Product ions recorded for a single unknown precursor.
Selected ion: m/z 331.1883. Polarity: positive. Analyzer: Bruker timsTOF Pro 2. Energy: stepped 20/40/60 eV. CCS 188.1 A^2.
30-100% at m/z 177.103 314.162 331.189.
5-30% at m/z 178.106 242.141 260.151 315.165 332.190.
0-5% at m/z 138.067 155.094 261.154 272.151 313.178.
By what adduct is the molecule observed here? [M+H]+
Assigned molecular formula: C16H22N6O2
Proposed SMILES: NC(=O)CCn1ccc(NC(=O)c2cc(C3CCCCC3)n[nH]2)n1
